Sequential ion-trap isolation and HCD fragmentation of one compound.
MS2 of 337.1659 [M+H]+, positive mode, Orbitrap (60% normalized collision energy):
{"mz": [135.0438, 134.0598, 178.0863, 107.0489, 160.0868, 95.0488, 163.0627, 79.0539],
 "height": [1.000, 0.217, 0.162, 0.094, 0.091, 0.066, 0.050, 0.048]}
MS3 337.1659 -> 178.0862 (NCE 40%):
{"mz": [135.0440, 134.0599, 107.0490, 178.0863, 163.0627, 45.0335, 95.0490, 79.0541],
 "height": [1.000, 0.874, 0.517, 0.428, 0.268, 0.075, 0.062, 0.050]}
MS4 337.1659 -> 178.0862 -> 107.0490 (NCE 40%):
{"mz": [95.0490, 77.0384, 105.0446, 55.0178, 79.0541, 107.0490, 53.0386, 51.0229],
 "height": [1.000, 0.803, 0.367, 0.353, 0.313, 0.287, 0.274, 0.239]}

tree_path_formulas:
C19H21N4O2+ -(C9H9N3)-> C10H12NO2+ -(C3H5NO)-> C7H7O+
What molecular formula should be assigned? C19H20N4O2
Can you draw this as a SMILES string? COc1ccccc1C(=O)NCCn1nc(-c2cccnc2)cc1C
